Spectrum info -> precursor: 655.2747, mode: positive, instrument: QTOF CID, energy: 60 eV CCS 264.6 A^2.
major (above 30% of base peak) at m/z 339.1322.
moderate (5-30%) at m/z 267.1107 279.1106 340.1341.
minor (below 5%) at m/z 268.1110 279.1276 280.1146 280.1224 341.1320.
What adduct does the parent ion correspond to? [2M+Na]+. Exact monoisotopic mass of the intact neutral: 316.1423. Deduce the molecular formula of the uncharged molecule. C17H20N2O4. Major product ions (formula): 339.1322 C17H20N2NaO4+, 279.1106 C15H16N2NaO2+, 267.1107 C14H16N2NaO2+. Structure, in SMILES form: CCOC(=O)c1cc(NC(=O)C(CC)OC)c2ccccc2n1.
